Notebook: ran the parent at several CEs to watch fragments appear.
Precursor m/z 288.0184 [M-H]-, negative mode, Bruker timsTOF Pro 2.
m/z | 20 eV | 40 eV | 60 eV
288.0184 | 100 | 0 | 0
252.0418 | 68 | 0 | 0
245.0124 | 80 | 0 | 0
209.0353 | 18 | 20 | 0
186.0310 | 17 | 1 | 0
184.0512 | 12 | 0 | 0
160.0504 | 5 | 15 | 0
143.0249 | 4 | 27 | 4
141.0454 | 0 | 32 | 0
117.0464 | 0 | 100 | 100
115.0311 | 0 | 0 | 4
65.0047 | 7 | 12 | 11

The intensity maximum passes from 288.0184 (C13H7ClN3O3-) at low energy to 117.0464 (C7H5N2-) at high energy.
1. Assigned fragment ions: 252.0418 C13H6N3O3-; 186.0310 C9H4N3O2-; 143.0249 C8H3N2O-; 117.0464 C7H5N2-; 65.0047 C4HO-
2. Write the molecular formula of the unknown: C13H8ClN3O3
3. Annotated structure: O=C(Nc1cccc(-c2nnco2)c1)c1ccc(Cl)o1
